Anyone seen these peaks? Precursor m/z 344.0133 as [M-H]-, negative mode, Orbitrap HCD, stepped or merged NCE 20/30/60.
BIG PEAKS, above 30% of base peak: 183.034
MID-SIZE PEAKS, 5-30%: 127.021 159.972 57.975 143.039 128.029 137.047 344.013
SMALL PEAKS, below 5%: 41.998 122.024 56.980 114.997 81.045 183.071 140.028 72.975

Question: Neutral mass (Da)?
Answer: 345.0218
Question: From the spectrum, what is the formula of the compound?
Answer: C12H13Cl2N5OS
Question: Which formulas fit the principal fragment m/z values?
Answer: 159.972 C6H4Cl2N-; 127.021 C4H5N3S-; 57.975 CNS-
Question: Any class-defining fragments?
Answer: 41.998 = cyanate
Question: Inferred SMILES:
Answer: CCc1nnc(SCC(=O)Nc2cc(Cl)cc(Cl)c2)n1N
